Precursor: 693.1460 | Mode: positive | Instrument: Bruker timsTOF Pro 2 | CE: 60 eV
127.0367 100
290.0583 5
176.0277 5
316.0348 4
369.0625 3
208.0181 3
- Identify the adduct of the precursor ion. [2M+H]+
- Neutral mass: 346.0700
- Empirical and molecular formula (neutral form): C16H12F2N4OS
- Assigned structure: CN(Cc1ccc(F)c(F)c1)C(=O)c1csc(-c2cnccn2)n1
